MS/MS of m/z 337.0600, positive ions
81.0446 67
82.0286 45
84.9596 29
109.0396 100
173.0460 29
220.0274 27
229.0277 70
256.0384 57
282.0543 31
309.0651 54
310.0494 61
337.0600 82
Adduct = [M+H]+
Neutral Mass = 336.0526
Formula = C16H9ClN6O
Fragments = 309.0651 C15H10ClN6+
Groups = benzene ring; furan; pyrazole; pyrimidine; aryl chloride
Smiles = n1(-c2ccccc2Cl)ncc2c1ncn1nc(-c3ccco3)nc21
Instrument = Orbitrap ID-X
Collision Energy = 45% (normalized)
